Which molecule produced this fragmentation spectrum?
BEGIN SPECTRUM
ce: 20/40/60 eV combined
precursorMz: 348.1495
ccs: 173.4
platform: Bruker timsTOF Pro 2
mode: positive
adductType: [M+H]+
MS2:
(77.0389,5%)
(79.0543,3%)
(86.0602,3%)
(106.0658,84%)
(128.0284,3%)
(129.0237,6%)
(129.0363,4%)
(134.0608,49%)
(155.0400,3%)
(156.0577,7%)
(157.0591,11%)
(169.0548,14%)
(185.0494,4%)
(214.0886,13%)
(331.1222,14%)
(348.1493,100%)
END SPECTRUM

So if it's [M+H]+, the molecule itself is 348.1495 - 1.0073 = 347.1422 Da.
Formula: C16H21N5O2S, +1.8 ppm, RDBE 9 (one of 65 candidates at 10 ppm).
Diagnostic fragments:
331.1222 C16H19N4O2S+, loss of ammonia (H3N)
185.0494 C6H9N4OS+, loss of C10H13NO
169.0548 C6H9N4S+, loss of C10H13NO2
134.0608 C8H8NO+, loss of C8H14N4OS
128.0284 C4H6N3S+, loss of C12H16N2O2
106.0658 C7H8N+, loss of C9H14N4O2S
77.0389 C6H5+, loss of C10H17N5O2S; phenyl
All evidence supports C16H21N5O2S with the connectivity CCn1c(SCc2ccc(C(N)=O)cc2)nnc1N1CCOCC1.
